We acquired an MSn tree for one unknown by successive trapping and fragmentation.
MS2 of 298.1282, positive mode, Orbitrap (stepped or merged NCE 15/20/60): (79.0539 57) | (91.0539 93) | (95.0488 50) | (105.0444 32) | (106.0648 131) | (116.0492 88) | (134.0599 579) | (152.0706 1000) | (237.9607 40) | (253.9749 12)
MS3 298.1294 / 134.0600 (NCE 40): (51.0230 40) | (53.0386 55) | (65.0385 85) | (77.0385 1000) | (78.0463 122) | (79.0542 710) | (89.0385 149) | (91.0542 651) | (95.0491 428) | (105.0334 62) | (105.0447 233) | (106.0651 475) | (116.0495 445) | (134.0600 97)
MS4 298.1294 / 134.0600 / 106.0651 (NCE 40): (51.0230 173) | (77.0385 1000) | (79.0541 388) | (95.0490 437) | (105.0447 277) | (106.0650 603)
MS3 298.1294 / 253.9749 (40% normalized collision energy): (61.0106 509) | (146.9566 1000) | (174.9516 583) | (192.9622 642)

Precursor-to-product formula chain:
C14H20NO6+, minus C6H12O5 gives C8H8NO+, minus CO gives C7H8N+
1. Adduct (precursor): [M+H]+
2. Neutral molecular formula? C14H19NO6
3. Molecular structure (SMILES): CNc1ccccc1C(=O)OC1OC(C)C(O)C(O)C1O
